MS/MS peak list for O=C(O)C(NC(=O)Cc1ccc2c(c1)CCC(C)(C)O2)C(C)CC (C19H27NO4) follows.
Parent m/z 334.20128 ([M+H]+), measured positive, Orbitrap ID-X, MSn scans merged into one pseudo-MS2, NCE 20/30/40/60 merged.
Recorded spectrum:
m=65.03847 h=14
m=69.06978 h=9
m=86.09635 h=79
m=91.05414 h=48
m=119.04913 h=17
m=132.10192 h=71
m=133.06476 h=30
m=142.07769 h=9
m=157.10116 h=24
m=175.11178 h=100
m=288.19591 h=25
m=334.20112 h=12
